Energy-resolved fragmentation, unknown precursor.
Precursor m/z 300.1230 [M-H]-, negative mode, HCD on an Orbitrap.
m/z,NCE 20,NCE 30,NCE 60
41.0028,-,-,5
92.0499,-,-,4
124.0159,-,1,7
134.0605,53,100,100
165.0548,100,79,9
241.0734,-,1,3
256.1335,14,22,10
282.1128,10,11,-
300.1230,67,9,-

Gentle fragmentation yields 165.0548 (C9H9O3-) as the main ion, while stronger fragmentation makes 134.0605 (C8H8NO-) the main ion.
formula: C17H19NO4
smiles: CC(=O)c1cccc(NC(=O)C2C3CCC(C3)C2C(=O)O)c1
